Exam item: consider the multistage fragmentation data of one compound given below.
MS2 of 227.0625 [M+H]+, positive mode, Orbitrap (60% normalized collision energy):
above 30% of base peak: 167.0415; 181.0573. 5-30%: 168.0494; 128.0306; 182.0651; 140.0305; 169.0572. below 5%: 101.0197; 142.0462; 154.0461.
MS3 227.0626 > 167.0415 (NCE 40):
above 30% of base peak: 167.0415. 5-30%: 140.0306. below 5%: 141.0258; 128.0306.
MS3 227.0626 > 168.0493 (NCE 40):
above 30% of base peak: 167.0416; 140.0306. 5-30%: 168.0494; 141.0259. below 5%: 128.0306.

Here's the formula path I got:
C10H9F2N2O2+ -(C2H4O2)-> C8H5F2N2+
C10H9F2N2O2+ -(C2H3O2)-> C8H6F2N2+
FORMULA	C10H8F2N2O2
SMILES	c1(C)nc2cc(F)c(F)cc2n1CC(=O)O
